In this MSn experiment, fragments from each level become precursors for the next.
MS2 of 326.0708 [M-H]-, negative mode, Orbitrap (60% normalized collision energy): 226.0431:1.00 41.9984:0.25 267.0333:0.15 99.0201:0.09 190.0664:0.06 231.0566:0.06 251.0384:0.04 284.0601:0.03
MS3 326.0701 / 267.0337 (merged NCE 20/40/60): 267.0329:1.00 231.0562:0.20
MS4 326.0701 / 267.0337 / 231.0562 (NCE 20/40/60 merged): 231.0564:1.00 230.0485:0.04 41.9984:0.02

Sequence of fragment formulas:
C17H13ClN3O2-, minus C2H5NO gives C15H8ClN2O-, minus ClH gives C15H7N2O-
Q: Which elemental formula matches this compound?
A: C17H14ClN3O2
Q: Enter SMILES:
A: CC(=O)NNC(=O)c1[nH]c2ccc(Cl)cc2c1-c1ccccc1
